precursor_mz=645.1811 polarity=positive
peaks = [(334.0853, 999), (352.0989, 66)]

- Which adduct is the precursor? [2M+Na]+
- Molecular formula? C18H14FNO3
- Molecular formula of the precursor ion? C36H28F2N2NaO6+
- Which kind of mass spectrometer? Bruker timsTOF Pro 2
- Energy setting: stepped 20/40/60 eV
- Collision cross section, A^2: 291.9
